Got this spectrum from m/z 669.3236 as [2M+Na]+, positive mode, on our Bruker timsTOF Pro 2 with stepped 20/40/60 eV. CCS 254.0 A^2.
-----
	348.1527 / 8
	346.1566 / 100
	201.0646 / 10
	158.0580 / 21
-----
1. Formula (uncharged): C16H25N3O2S
2. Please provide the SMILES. Cc1cc(C)c(CNC(=O)N2CCSC(C(C)C)C2)c(=O)[nH]1
